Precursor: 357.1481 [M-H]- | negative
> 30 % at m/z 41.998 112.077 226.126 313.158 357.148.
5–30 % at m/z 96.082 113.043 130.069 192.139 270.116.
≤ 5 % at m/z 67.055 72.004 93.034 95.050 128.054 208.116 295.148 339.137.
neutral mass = 358.1562
formula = C16H26N2O5S
fragments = 313.158 C15H25N2O3S-, 226.126 C12H20NOS-, 192.139 C12H18NO-, 130.069 C6H12NS-, 113.043 C6H9S-, 112.077 C6H10NO-, 96.082 C6H10N-, 41.998 CNO-
neutral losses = CO2 (carbon dioxide) to 313.158
diagnostic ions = 41.998 = cyanate
name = Cilastatin
smiles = O=C(O)C(N)CSCCCCC=C(NC(=O)C1CC1(C)C)C(=O)O
instrument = Orbitrap ID-X, MSn scans merged into one pseudo-MS2
collision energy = merged NCE 20/30/40/60
